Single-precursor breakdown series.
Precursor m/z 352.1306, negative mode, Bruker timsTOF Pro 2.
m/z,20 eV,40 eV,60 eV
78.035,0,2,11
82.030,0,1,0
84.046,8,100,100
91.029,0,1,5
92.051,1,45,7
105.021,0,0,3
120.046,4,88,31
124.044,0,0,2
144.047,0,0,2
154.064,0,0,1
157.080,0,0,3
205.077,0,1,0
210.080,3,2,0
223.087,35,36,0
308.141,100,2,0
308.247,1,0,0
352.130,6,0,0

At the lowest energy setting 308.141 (C18H18N3O2-) is the base peak; at the highest, 84.046 (C4H6NO-) is.
1. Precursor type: [M-H]-
2. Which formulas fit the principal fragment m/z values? 308.141 C18H18N3O2-, 223.087 C14H11N2O-, 92.051 C6H6N-, 84.046 C4H6NO-, 78.035 C5H4N-
3. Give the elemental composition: C19H19N3O4
4. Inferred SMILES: O=C(O)c1cccc(C(=O)NC(CN2CCCC2=O)c2ccccc2)n1
5. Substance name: 6-{[2-(2-oxopyrrolidin-1-yl)-1-phenylethyl]carbamoyl}pyridine-2-carboxylic acid
